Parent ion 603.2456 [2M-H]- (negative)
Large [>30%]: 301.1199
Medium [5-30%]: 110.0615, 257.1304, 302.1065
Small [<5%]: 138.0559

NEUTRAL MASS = 302.1267
FORMULA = C16H18N2O4
SMILES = Cc1ccc(N2CCC(NC(=O)C3CC3C(=O)O)C2=O)cc1
INSTRUMENT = Bruker timsTOF Pro 2
COLLISION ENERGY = 20/40/60 eV combined
CCS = 237.2
